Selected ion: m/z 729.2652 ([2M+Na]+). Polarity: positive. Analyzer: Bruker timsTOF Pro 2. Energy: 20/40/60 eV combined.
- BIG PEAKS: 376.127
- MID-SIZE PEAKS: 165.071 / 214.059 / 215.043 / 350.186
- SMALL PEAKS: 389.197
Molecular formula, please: C19H19N3O4. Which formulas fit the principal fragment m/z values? 376.127 C19H19N3NaO4+, 214.059 C9H9N3NaO2+. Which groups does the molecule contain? carboxylic acid; amide; benzene ring; imidazole. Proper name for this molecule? 3-(4-methylphenyl)-3-[2-(2-oxo-2,3-dihydro-1H-1,3-benzodiazol-1-yl)acetamido]propanoic acid. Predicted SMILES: Cc1ccc(C(CC(=O)O)NC(=O)Cn2c(=O)[nH]c3ccccc32)cc1.
